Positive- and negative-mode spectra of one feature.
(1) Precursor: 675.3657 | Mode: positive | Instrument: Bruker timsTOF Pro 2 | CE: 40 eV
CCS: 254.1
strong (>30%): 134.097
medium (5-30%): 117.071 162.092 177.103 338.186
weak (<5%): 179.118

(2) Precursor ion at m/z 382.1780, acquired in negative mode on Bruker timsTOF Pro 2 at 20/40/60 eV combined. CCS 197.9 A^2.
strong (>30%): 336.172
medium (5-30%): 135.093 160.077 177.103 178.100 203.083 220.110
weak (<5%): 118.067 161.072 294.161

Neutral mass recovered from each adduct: 337.1792 from 675.3657 as [2M+H]+, 337.1798 from 382.1780 as [M+HCOO]-.
1. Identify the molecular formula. C20H23N3O2
2. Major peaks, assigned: from the [M+HCOO]- precursor, 336.172 C20H22N3O2-, 220.110 C11H14N3O2-, 203.083 C11H11N2O2-, 177.103 C10H13N2O-, 160.077 C10H10NO-
3. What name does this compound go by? N-[3-(1-{[(2,3-dihydro-1H-inden-2-yl)carbamoyl]amino}ethyl)phenyl]acetamide
4. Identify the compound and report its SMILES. N(C(=O)NC1Cc2ccccc2C1)C(C)c1cccc(NC(C)=O)c1
